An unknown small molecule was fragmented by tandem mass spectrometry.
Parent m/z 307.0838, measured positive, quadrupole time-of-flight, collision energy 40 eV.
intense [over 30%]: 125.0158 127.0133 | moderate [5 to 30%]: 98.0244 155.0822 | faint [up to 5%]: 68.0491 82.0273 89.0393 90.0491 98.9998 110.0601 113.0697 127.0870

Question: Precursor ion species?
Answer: [M+H]+
Question: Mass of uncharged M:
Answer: 306.0771
Question: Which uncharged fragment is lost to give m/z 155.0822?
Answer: C8H5ClO
Question: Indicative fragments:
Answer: 125.0158 = chlorobenzyl
Question: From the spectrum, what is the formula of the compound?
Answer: C15H15ClN2O3
Question: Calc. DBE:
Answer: 9
Question: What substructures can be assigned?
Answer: amide; imide; benzene ring; aryl chloride
Question: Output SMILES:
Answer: O=C1CC(N(C(=O)Cc2ccccc2Cl)C2CC2)C(=O)N1
